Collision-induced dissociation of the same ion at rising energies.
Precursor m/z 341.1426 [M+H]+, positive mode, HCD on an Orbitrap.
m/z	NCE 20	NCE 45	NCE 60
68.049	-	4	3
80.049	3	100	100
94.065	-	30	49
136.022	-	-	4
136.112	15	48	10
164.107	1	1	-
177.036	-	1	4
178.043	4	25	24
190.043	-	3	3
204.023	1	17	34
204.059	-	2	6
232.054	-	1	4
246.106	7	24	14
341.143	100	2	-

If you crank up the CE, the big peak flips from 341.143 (C18H21N4OS+) to 80.049 (C5H6N+).
{"fragments": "246.106 C13H16N3S+; 204.023 C9H6N3OS+; 178.043 C8H8N3S+; 136.112 C9H14N+; 94.065 C6H8N+; 80.049 C5H6N+", "formula": "C18H20N4OS", "smiles": "CC(C)CC(C(=O)Nc1nc(-c2cccnc2)cs1)n1cccc1"}
